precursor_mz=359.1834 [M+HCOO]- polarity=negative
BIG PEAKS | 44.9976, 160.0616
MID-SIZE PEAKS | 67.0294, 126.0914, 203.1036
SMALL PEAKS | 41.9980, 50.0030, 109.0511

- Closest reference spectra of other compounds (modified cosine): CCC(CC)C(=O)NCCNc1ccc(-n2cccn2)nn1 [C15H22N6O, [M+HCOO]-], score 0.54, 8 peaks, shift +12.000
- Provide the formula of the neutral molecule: C16H22N6O
- Deduced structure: O=C(NCCNc1ccc(-n2cccn2)nn1)C1CCCCC1
- Instrument: Orbitrap ID-X
- Collision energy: NCE 60%
